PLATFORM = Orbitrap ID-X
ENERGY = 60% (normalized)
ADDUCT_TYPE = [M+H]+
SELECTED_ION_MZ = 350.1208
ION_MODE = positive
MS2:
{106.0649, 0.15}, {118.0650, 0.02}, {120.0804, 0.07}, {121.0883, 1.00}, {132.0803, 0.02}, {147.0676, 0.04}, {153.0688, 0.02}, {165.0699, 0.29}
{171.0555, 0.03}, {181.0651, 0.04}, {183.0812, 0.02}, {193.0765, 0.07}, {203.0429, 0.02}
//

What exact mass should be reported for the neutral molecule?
349.1136
Formula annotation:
C21H19NO2S
Notes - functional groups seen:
aniline nitrogen, sulfonamide, benzene ring
Compound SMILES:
c1(NS(=O)(=O)c2ccc3c(c2)Cc2ccccc2-3)cc(C)cc(C)c1
What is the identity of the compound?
N-(3,5-dimethylphenyl)-9H-fluorene-2-sulfonamide
